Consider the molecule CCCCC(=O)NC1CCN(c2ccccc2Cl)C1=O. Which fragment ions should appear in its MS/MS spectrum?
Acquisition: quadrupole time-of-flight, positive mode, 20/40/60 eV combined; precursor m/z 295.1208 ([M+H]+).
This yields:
- SMALL: 77.040 [C6H5+] 130.066 [C9H8N+] 295.121 [C15H20ClN2O2+]
- MEDIUM: 138.011 [C7H5ClN+] 194.038 [C10H9ClNO+] 277.111 [C15H18ClN2O+]
- LARGE: 140.027 [C7H7ClN+] 211.065 [C10H12ClN2O+]
